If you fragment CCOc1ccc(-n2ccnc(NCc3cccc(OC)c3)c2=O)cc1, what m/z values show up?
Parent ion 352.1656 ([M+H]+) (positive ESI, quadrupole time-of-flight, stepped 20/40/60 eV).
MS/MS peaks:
STRONG: m/z 352.166, 121.066
MEDIUM: m/z 91.055, 77.040
WEAK: m/z 244.109, 106.043, 78.048
Ion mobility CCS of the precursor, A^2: 191.7
